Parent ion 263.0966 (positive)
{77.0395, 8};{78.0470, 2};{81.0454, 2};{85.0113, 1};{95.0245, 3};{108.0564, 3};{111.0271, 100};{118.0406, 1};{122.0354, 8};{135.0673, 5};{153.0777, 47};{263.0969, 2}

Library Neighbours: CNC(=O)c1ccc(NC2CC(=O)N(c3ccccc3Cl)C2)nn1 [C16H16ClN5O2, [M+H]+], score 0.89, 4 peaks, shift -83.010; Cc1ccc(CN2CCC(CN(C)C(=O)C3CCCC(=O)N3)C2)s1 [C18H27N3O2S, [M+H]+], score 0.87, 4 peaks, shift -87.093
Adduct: [M+H]+
Formula: C12H14N4OS
Fragments: 153.0777 C6H9N4O+, 135.0673 C6H7N4+, 122.0354 C5H4N3O+, 111.0271 C6H7S+, 108.0564 C5H6N3+
Smiles: CC(c1cccs1)N(C)C(=O)c1cncnc1N
Instrument: Bruker timsTOF Pro 2
Collision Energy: stepped 20/40/60 eV
